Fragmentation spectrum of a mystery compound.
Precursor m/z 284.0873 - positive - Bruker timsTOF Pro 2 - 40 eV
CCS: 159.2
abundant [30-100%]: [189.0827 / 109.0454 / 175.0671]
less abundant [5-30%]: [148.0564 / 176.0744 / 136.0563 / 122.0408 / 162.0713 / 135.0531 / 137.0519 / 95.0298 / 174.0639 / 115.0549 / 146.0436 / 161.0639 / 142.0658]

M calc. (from [M+H]+): 284.0873 - 1.0073 = 283.0800 Da
With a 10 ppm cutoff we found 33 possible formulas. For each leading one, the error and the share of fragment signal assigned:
C7H9F4N7O -1.6 ppm, 98%
C10H8F3N7 +2.5 ppm, 98%
C12H14FN3O2S +3.3 ppm, 100%
C9H12F3N3O4 +7.2 ppm, 94%
C7H12F3N7S -9.5 ppm, 100%
No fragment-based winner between C12H14FN3O2S and C7H12F3N7S; C12H14FN3O2S is assigned (+3.3 ppm, RDBE 7).
Fragment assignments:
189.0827 C11H10FN2+, loss of CH5NO2S
175.0671 C10H8FN2+, loss of C2H7NO2S
109.0454 C7H6F+, loss of C5H9N3O2S; fluorobenzyl
95.0298 C6H4F+, loss of C6H11N3O2S
Substructures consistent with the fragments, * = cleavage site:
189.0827 *CCc1ccn(-c2ccc(F)cc2)n1
175.0671 *Cc1ccn(-c2ccc(F)cc2)n1
95.0298 *c1ccc(F)cc1
With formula C12H14FN3O2S, the structure that explains the spectrum is CS(=O)(=O)NCCc1ccn(-c2ccc(F)cc2)n1.
